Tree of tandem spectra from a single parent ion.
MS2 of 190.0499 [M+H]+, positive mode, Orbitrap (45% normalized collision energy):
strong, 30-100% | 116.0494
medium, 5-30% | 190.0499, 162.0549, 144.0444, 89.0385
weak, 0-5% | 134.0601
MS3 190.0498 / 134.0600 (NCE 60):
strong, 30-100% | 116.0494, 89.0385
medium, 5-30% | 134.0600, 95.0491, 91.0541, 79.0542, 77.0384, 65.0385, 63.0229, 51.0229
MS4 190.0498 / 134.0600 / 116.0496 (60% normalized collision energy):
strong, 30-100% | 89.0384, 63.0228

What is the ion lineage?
C10H8NO3+, minus C2O2 gives C8H8NO+, minus H2O gives C8H6N+
Give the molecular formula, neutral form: C10H7NO3. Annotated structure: o1cc(C(=O)O)nc1-c1ccccc1.
